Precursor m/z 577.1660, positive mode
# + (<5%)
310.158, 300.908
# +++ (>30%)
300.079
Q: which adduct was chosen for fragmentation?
[2M+Na]+
Suggest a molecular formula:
C13H15N3O2S
MS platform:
Bruker timsTOF Pro 2
Energy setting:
60 eV
CCS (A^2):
236.2
